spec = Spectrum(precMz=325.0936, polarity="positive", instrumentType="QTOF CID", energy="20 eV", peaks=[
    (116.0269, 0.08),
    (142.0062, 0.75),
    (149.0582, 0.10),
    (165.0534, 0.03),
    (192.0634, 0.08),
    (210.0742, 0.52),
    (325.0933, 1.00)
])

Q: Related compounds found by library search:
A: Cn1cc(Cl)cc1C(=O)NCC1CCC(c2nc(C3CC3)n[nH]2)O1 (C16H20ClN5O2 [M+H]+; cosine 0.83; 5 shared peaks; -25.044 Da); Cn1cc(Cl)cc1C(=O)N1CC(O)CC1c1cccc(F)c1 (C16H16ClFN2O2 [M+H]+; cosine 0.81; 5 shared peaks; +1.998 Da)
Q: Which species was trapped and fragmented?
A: [M+H]+
Q: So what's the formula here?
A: C13H16ClF3N2O2
Q: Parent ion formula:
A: C13H17ClF3N2O2+
Q: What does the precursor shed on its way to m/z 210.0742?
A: C5H6ClN
Q: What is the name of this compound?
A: 1-[1-(4-chloro-1-methyl-1H-pyrrole-2-carbonyl)piperidin-2-yl]-2,2,2-trifluoroethan-1-ol
Q: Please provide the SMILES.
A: Cn1cc(Cl)cc1C(=O)N1CCCCC1C(O)C(F)(F)F
